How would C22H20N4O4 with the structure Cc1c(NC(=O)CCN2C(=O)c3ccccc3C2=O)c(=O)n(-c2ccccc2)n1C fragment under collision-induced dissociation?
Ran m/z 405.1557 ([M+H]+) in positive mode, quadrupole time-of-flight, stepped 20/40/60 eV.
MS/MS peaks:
S [above 30% of base peak]: 160.0400 [C9H6NO2+] 405.1564 [C22H21N4O4+] | M [5-30%]: 204.1140 [C11H14N3O+] 387.1456 [C22H19N4O3+] 202.0505 [C11H8NO3+] 240.1134 [C14H14N3O+] | W [below 5%]: 133.0290 [C8H5O2+] 294.0866 159.0921 [C10H11N2+] 94.0653 187.0874 [C11H11N2O+] 83.0606 [C4H7N2+]
